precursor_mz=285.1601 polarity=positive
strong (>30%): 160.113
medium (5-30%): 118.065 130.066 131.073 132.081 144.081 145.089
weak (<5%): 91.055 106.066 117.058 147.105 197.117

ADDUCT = [M+H]+
FORMULA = C17H20N2O2
GROUPS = aniline nitrogen, benzene ring
SMILES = CC1(C)CN(Cc2noc3c2COCC3)c2ccccc21
NAME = 3,3-dimethyl-1-({4H,6H,7H-pyrano[3,4-d][1,2]oxazol-3-yl}methyl)-2,3-dihydro-1H-indole
INSTRUMENT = Bruker timsTOF Pro 2
COLLISION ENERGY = 40 eV
CCS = 170.2
